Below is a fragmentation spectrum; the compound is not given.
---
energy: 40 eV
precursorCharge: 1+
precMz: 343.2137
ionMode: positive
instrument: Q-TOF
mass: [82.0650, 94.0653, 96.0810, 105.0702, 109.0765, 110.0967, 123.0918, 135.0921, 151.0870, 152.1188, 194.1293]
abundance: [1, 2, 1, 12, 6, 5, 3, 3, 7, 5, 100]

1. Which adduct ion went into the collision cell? [M+H]+
2. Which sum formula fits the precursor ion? C19H27N4O2+
3. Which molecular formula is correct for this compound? C19H26N4O2
4. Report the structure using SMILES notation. Cc1nc(CC2CCCN(CC(=O)NCc3ccccc3C)C2)no1
5. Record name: 2-{3-[(5-methyl-1,2,4-oxadiazol-3-yl)methyl]piperidin-1-yl}-N-[(2-methylphenyl)methyl]acetamide
